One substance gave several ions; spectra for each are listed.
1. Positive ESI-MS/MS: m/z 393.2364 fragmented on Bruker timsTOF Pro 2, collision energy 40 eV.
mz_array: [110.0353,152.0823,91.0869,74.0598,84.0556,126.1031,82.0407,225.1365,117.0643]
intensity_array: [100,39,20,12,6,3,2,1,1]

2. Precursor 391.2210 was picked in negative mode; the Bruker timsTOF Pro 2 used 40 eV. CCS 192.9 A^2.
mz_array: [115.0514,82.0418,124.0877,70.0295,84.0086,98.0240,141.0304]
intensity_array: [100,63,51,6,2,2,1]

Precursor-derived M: 392.2291 from 393.2364 as [M+H]+; 392.2283 from 391.2210 as [M-H]-.
1. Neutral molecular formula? C17H28N8O3
2. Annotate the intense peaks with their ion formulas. from the [M-H]- precursor, 124.0877 C6H10N3-, 115.0514 C4H7N2O2-, 82.0418 C3H4N3-, 70.0295 C3H4NO-
3. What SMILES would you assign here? CC(C)n1nccc1NC(=O)NCC(O)CNC(=O)Nc1ccnn1C(C)C
